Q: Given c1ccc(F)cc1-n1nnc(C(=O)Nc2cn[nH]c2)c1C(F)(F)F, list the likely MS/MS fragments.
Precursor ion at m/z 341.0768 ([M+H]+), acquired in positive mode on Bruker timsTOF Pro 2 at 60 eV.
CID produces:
# Ion m/z,relative abundance %
182.0216,100
110.0354,73
162.0155,41
132.0250,37
152.0310,34
94.0405,33
202.0274,32
171.0357,23
